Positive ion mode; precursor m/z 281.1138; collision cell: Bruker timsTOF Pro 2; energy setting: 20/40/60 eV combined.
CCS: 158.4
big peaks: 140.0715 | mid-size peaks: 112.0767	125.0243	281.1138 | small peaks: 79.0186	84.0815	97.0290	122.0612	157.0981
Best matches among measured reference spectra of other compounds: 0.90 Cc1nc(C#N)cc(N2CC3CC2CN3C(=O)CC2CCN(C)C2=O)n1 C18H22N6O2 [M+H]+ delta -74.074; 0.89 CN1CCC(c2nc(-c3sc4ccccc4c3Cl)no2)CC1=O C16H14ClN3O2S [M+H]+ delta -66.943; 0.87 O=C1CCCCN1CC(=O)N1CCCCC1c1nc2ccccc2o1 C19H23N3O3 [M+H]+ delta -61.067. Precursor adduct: [M+H]+. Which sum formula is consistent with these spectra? C13H16N2O5. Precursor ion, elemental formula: C13H17N2O5+. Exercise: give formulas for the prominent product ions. 140.0715 C7H10NO2+; 125.0243 C6H5O3+; 112.0767 C6H10NO+. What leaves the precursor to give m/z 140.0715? C6H7NO3. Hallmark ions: 84.0815 = tetrahydropyridinium (piperidine type). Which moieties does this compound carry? carboxylic acid, amide, lactam, furan. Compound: 5-{[(1-methyl-2-oxopiperidin-4-yl)formamido]methyl}furan-2-carboxylic acid. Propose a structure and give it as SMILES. CN1CCC(C(=O)NCc2ccc(C(=O)O)o2)CC1=O.
